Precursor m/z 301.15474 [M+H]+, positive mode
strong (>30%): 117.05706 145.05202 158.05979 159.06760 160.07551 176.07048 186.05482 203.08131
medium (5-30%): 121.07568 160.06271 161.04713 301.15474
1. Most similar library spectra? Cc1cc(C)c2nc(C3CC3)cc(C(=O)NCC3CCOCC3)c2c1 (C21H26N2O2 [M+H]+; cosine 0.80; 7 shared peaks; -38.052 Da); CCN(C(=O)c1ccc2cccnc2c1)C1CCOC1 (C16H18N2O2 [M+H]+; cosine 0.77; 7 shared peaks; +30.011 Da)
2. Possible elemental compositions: C17H20N2O3 (+0.2 ppm), C15H22F2N2S (+1.0 ppm), C10H20N8OS (-2.0 ppm); 15 CHNOPSFCl formulas within 5 ppm
3. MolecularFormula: C17H20N2O3
4. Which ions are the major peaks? 186.05482 C11H8NO2+; 160.07551 C10H10NO+; 159.06760 C10H9NO+; 158.05979 C10H8NO+; 145.05202 C9H7NO+
5. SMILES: COc1ccc2nccc(C(=O)NCC3CCOCC3)c2c1
6. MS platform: Orbitrap ID-X
7. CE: 60% (normalized)
